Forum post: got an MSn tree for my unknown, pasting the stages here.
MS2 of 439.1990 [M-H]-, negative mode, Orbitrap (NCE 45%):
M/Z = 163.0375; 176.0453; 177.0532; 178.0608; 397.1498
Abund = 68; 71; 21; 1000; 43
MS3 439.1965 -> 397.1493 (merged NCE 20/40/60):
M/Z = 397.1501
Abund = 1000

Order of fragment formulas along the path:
C23H27N4O5- -(C3H6)-> C20H21N4O5-
{"formula": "C23H28N4O5", "smiles": "C(C)CCOC(=O)c1ccc(NC(=O)c2cc3c(=O)n(C)c(=O)n(C)c3n2CCC)cc1"}
